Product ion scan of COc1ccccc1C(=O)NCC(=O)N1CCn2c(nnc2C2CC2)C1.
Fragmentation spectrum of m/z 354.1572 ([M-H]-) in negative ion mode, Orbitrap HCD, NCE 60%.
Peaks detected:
| m/z | rel. int. |
|---|---|
| 190.0500 | 112 |
| 175.0269 | 446 |
| 163.0983 | 379 |
| 153.0538 | 177 |
| 132.0450 | 331 |
| 125.0350 | 628 |
| 122.0720 | 134 |
| 121.0640 | 876 |
| 119.0498 | 430 |
| 119.0327 | 108 |
| 118.0292 | 218 |
| 103.0378 | 91 |
| 102.0343 | 219 |
| 97.0402 | 612 |
| 83.0245 | 999 |
| 41.9981 | 999 |
